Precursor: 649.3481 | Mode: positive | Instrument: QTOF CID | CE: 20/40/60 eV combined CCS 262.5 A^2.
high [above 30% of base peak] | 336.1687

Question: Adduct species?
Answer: [2M+Na]+
Question: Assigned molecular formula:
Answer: C18H23N3O2
